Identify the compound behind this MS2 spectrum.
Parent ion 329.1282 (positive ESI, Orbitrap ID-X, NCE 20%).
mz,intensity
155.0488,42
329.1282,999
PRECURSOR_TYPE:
[M+H]+
What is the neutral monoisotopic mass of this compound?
328.1212
If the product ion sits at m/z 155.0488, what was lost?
C10H10N2O
Candidate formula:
C21H16N2O2
Structure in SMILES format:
O=C(NCc1cncc(-c2ccco2)c1)c1cccc2ccccc12
